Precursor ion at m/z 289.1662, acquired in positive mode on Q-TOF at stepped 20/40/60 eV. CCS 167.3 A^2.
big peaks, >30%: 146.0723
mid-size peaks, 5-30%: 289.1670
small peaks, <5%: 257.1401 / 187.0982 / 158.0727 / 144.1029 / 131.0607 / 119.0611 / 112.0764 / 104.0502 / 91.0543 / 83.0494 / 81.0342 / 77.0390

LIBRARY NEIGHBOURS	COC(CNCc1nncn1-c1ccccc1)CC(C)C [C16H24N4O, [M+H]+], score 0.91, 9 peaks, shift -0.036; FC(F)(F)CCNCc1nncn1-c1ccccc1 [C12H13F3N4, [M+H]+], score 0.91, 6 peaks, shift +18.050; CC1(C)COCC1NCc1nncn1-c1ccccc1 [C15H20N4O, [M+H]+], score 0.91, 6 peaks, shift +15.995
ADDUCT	[M+H]+
CANDIDATE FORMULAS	C15H20N4O2 (+1.0 ppm), C8H17FN10O (+6.4 ppm), C13H19F3N4 (+9.5 ppm); 15 CHNOPSFCl formulas within 10 ppm
FORMULA	C15H20N4O2
DIAGNOSTIC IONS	77.0390 = phenyl
RDBE	8
SMILES	COC1(CNCc2nncn2-c2ccccc2)CCOC1
